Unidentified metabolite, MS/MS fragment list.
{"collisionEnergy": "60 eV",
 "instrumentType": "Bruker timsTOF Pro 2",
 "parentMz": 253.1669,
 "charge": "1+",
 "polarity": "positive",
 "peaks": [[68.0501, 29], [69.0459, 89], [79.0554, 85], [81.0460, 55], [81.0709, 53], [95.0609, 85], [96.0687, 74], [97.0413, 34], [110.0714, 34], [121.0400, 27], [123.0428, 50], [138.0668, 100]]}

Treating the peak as [M+H]+ leaves a neutral of 253.1669 - 1.0073 = 252.1596 Da.
Formula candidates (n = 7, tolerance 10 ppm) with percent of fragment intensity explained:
C9H21FN4O3 -0.6 ppm, 24%
C10H25N2O3P -2.6 ppm, 12%
C12H20N4O2 +4.0 ppm, 88%
C7H21ClN8 +7.3 ppm, 25%
The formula C12H20N4O2 best accounts for the observed fragments, at +4.0 ppm and RDBE 5.
Can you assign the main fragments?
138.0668 C6H8N3O+, loss of C6H13NO
123.0428 C7H7O2+, loss of C5H14N4
97.0413 C4H5N2O+, loss of C8H16N2O
96.0687 C5H8N2+, loss of C7H13N2O2
95.0609 C5H7N2+, loss of C7H14N2O2
81.0709 C6H9+, loss of C6H12N4O2
81.0460 C4H5N2+, loss of C8H16N2O2
79.0554 C6H7+, loss of C6H14N4O2
69.0459 C3H5N2+, loss of C9H16N2O2
Annotated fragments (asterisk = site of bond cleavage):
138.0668 *C(=O)Nc1cn(C)nc1C
96.0687 *c1cn(C)nc1C
95.0609 *c1cn(C)nc1C
81.0709 *C1CCCCC1*
Annotated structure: 3-(1,3-dimethyl-1H-pyrazol-4-yl)-1-[(1S,2S)-2-hydroxycyclohexyl]urea (C12H20N4O2), Cc1nn(C)cc1NC(=O)NC1CCCCC1O
